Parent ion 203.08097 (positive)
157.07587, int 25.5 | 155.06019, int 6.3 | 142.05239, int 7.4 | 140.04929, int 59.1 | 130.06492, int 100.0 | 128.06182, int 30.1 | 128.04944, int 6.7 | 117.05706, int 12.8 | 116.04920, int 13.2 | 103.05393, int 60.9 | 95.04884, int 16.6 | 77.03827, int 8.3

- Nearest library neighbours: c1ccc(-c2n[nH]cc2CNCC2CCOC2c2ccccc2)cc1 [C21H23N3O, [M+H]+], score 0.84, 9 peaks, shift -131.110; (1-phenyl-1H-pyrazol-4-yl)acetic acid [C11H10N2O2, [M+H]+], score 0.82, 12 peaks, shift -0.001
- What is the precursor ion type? [M+H]+
- Formulas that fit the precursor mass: C6H11ClN6 (+1.6 ppm), C11H10N2O2 (-2.6 ppm), C6H10F4N2O (+3.8 ppm); 4 CHNOPSFCl formulas within 5 ppm
- Molecular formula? C11H10N2O2
- Exercise: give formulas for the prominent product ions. 157.07587 C10H9N2+, 155.06019 C10H7N2+, 142.05239 C9H6N2+, 140.04929 C10H6N+, 128.04944 C9H6N+, 77.03827 C6H5+
- Structure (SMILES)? O=C(O)Cc1cn[nH]c1-c1ccccc1
- Identity: 3-(Phenyl)-1H-pyrazole-4-acetic acid
- Which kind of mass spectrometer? Orbitrap ID-X
- Collision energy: 60% (normalized)
